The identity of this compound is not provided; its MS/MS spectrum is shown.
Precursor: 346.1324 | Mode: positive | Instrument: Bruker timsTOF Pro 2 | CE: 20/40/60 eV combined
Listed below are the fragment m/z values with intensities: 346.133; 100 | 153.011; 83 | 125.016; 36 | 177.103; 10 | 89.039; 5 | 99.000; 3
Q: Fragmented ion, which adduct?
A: [M+H]+
Q: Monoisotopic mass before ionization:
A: 345.1244
Q: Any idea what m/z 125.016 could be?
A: C7H6Cl+
Q: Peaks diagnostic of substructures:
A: 125.016 = chlorobenzyl
Q: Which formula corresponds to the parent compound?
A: C18H20ClN3O2
Q: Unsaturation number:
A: 10
Q: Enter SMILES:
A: Cc1cccc(Cl)c1C(=O)NCc1cccc(N2CCOCC2)n1
